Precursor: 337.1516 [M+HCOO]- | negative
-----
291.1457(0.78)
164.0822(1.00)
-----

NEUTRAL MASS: 292.1535
CANDIDATE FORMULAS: C14H20N4O3 (-0.5 ppm), C14H28O2S2 (+1.1 ppm), C9H21ClN8O (+2.4 ppm), C13H24O7 (+4.1 ppm); 8 CHNOPSFCl formulas within 5 ppm
FORMULA: C14H20N4O3
FRAGMENTS: 291.1457 C14H19N4O3-; 164.0822 C8H10N3O-
SMILES: CN(C)C(=O)c1cc(NC(=O)NC2(C)CCOC2)ccn1
INSTRUMENT: Orbitrap ID-X
COLLISION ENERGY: NCE 20%
